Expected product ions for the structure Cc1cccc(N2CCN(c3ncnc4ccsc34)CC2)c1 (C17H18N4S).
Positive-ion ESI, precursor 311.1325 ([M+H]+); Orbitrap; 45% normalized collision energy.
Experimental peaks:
178.0433:100[C8H8N3S+] 311.1324:43[C17H19N4S+] 137.0167:31[C6H5N2S+] 151.0322:20 204.0590:12[C10H10N3S+] 134.0963:8[C9H12N+] 175.1229:6[C11H15N2+] 120.0806:5[C8H10N+] 160.1119:5[C11H14N+] 146.0964:3[C10H12N+] 56.0494:3[C3H6N+] 118.0651:2[C8H8N+] 161.1073:2[C10H13N2+]
